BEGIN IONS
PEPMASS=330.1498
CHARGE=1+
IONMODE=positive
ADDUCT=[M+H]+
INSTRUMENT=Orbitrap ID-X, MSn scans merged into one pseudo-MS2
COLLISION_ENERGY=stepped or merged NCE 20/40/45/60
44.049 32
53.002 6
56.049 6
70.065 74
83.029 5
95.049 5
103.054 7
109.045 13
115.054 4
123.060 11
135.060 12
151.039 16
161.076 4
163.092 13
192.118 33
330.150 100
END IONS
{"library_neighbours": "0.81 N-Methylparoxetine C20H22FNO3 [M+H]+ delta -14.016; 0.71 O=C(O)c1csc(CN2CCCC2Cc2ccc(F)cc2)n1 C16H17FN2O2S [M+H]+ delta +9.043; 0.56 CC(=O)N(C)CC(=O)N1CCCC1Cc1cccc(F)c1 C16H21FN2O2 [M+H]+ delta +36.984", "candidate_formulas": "C19H20FNO3 (-0.6 ppm), C16H21F2NO4 (-4.1 ppm), C14H24ClN5S (-4.8 ppm); 24 CHNOPSFCl formulas within 5 ppm", "formula": "C19H20FNO3", "diagnostic_ions": "109.045 = fluorobenzyl", "groups": "secondary amine, benzene ring, piperidine, aryl fluoride", "smiles": "Fc1ccc(C2CCNCC2COc2ccc3c(c2)OCO3)cc1", "name": "paroxetine"}
